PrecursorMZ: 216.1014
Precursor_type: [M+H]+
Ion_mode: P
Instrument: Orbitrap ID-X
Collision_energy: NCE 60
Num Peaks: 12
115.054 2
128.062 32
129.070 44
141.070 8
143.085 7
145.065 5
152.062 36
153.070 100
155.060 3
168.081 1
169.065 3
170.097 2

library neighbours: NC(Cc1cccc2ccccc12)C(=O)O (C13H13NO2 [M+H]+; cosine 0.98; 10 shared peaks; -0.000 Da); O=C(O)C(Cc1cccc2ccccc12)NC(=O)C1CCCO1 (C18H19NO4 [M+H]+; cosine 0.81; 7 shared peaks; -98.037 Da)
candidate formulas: C13H13NO2 (-2.3 ppm), C5H15ClFN5O (-3.7 ppm), C8H13F4NO (+3.7 ppm), C6H10FN7O (+4.8 ppm); 5 CHNOPSFCl formulas within 5 ppm
formula: C13H13NO2
class: Benzenoids > Naphthalenes
smiles: NC(Cc1ccc2ccccc2c1)C(=O)O
name: 3-(2-Naphthyl)-L-alanine
